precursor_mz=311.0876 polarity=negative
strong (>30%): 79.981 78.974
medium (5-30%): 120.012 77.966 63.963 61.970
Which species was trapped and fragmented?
[M-H]-
Candidate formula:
C14H17FN2O3S
Give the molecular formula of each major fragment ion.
120.012 C3H6NO2S-, 79.981 H2NO2S-, 78.974 HNO2S-
Q: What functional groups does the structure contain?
amide; sulfonamide; benzene ring; aryl fluoride
Best-matching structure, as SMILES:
Cc1cc(F)cc2c1CN(C(=O)C1(S(N)(=O)=O)CC1)CC2
Instrument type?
Bruker timsTOF Pro 2
CE:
60 eV
Collision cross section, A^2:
169.5
